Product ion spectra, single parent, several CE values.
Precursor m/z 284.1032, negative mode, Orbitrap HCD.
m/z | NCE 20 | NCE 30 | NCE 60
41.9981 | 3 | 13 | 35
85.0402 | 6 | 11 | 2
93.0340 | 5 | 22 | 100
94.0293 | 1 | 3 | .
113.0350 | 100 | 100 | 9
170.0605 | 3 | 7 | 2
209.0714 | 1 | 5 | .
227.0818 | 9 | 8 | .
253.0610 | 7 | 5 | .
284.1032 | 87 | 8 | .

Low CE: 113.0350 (C4H5N2O2-) most intense. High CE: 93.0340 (C6H5O-) most intense.
What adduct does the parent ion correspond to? [M-H]-
Determine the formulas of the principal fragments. 113.0350 C4H5N2O2-, 93.0340 C6H5O-, 85.0402 C3H5N2O-, 41.9981 CNO-
Candidate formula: C15H15N3O3
Tentative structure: CNC(=O)CNC(=O)c1ccnc(Oc2ccccc2)c1
